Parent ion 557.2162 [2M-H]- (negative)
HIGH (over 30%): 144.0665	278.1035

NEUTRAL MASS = 279.1107
FORMULA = C14H17NO5
RDBE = 7
SMILES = O=C(Cc1ccc(O)cc1)N1CCC(O)(C(=O)O)CC1
NAME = 4-hydroxy-1-[2-(4-hydroxyphenyl)acetyl]piperidine-4-carboxylic acid
INSTRUMENT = Bruker timsTOF Pro 2
COLLISION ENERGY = 40 eV
CCS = 223.1
